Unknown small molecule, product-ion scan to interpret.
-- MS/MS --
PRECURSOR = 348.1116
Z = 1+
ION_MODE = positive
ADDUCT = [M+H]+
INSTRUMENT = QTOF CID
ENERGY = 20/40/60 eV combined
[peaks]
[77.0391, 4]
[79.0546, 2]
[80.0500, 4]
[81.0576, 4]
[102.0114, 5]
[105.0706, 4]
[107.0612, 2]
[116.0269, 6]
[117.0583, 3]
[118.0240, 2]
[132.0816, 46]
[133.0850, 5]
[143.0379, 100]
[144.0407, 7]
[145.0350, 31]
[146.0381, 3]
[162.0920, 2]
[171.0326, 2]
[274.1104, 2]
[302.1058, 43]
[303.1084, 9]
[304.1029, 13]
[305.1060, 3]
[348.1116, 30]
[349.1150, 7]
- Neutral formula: C17H18ClN3O3
- Rings/DBs: 10
- Give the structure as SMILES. Cc1nn(CC(=O)N2CCc3ccccc3C2C(=O)O)c(C)c1Cl
- Exam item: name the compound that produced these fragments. 2-[2-(4-chloro-3,5-dimethyl-1H-pyrazol-1-yl)acetyl]-1,2,3,4-tetrahydroisoquinoline-1-carboxylic acid
